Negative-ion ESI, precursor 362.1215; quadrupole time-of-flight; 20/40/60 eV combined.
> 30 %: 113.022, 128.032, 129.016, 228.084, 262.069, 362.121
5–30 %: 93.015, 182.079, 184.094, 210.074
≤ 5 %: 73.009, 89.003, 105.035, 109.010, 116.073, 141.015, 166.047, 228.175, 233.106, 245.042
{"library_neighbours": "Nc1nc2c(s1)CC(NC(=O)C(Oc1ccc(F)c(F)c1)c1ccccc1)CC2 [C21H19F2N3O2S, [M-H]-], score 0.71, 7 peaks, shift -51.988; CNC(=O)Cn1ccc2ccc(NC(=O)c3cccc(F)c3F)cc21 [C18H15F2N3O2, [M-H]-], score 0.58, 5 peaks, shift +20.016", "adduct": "[M-H]-", "neutral_mass": "363.1282", "candidate_formulas": "C17H22ClN5S (+0.9 ppm), C19H19F2NO4 (+1.5 ppm), C14H29Cl2FNO2P (-2.5 ppm), C17H24F3NS2 (-4.0 ppm), C11H24ClF2N5O2S (-5.4 ppm); 88 CHNOPSFCl formulas within 10 ppm", "formula": "C19H19F2NO4", "smiles": "CC(CNC(=O)C(Oc1ccc(F)c(F)c1)c1ccccc1)CC(=O)O", "name": "4-[2-(3,4-difluorophenoxy)-2-phenylacetamido]-3-methylbutanoic acid"}
